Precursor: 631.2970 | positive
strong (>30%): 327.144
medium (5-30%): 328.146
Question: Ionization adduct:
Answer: [2M+Na]+
Question: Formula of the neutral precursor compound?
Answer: C15H20N4O3
Question: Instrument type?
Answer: Bruker timsTOF Pro 2
Question: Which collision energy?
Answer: 60 eV
Question: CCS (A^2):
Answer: 243.9
